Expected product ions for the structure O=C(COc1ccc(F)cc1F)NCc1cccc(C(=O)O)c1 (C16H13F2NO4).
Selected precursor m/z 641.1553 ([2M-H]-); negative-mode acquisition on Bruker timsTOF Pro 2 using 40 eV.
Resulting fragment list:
Masse 320.074, Int. 100;
Masse 300.068, Int. 60;
Masse 256.078, Int. 15;
Masse 228.083, Int. 8;
Masse 214.067, Int. 5;
Masse 166.031, Int. 56;
Masse 129.016, Int. 5
Collision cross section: 238.7
